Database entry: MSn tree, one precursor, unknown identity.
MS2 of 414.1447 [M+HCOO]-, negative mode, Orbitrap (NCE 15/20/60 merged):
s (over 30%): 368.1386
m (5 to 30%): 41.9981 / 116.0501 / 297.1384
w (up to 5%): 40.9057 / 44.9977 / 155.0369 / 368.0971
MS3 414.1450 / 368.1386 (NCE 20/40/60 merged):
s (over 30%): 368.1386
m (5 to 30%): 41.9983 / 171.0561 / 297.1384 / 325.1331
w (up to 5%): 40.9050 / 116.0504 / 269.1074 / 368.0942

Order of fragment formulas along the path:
C24H20N3O4-, minus CH2O2 gives C23H18N3O2-
{"formula": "C23H19N3O2", "smiles": "O=C1NC(=O)C(c2cn3c4c(cccc24)CCC3)C1c1c[nH]c2ccccc12", "name": "Tivantinib"}
